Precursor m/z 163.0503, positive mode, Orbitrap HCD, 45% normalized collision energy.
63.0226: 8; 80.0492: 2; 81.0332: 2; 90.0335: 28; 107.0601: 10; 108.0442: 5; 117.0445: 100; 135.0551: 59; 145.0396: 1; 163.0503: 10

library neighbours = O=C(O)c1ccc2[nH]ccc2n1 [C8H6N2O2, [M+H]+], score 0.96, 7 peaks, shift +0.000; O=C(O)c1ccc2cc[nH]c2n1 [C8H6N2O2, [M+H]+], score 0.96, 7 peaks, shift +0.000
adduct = [M+H]+
formula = C8H6N2O2
rdbe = 7
smiles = O=C(O)c1cc2cccn2cn1
